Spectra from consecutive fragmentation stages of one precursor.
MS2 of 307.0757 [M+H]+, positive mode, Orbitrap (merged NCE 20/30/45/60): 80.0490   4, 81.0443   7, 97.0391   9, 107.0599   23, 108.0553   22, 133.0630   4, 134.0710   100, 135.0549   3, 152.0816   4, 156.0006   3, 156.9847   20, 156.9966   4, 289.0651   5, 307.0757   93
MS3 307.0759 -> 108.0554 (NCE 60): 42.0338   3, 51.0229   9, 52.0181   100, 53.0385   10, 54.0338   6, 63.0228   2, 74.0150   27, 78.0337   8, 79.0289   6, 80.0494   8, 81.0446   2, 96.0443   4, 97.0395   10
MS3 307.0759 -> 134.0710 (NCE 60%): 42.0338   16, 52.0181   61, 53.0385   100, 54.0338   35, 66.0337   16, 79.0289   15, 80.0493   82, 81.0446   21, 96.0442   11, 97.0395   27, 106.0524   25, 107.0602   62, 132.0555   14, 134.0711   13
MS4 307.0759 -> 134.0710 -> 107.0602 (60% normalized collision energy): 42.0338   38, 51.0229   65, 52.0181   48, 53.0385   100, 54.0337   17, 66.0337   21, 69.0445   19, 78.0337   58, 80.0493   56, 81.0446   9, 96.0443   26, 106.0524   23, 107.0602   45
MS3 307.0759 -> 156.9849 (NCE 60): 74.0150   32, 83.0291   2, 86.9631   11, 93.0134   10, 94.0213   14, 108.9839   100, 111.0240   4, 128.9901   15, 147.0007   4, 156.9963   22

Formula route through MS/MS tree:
C14H13ClFN4O+ -(C9H7ClFNO)-> C5H6N3+
C14H13ClFN4O+ -(C7H5ClFNO)-> C7H8N3+ -(CHN)-> C6H7N2+
C14H13ClFN4O+ -(C7H10N4)-> C7H3ClFO+
Formula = C14H12ClFN4O
Smiles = O=C(NC1CN(c2cnccn2)C1)c1cc(F)cc(Cl)c1
Name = 3-chloro-5-fluoro-N-[1-(pyrazin-2-yl)azetidin-3-yl]benzamide
